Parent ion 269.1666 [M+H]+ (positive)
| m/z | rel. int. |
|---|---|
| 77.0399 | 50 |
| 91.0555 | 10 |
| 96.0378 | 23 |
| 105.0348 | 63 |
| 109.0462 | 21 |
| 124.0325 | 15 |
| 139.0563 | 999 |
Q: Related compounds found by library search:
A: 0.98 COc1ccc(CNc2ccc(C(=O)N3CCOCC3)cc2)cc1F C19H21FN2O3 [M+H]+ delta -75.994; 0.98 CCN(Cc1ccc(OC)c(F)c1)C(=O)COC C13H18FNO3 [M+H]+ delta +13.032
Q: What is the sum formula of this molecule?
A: C14H21FN2O2
Q: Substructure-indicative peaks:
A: 109.0462 = fluorobenzyl
Q: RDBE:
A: 5
Q: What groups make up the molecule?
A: alcohol, methoxy, tertiary amine, benzene ring, piperazine, aryl fluoride
Q: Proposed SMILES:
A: COc1ccc(CN2CCN(CCO)CC2)cc1F
Q: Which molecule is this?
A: 2-{4-[(3-fluoro-4-methoxyphenyl)methyl]piperazin-1-yl}ethan-1-ol
Q: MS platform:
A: Bruker timsTOF Pro 2
Q: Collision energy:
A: 40 eV
Q: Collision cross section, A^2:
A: 167.8
